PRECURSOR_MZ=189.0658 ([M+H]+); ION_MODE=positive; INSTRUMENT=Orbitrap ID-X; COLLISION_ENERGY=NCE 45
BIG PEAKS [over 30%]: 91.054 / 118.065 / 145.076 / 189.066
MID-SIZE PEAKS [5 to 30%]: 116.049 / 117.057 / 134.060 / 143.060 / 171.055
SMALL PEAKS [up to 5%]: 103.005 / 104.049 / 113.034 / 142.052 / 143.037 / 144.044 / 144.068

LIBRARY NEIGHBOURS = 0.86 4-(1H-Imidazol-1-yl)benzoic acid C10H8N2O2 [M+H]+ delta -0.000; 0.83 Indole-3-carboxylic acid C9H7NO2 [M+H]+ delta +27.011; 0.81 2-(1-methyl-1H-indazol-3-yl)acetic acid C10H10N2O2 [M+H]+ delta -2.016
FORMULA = C10H8N2O2
PRECURSOR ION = C10H9N2O2+
FRAGMENTS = 171.055 C10H7N2O+, 145.076 C9H9N2+, 143.060 C9H7N2+
NEUTRAL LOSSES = H2O (water) to 171.055, CO2 (carbon dioxide) to 145.076, CH2O2 (formic acid (or H2O + CO)) to 143.060
GROUPS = carboxylic acid, benzene ring, imidazole
SMILES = O=C(O)c1ccc(-c2cnc[nH]2)cc1
NAME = 4-(1H-Imidazol-4-yl)benzoic Acid
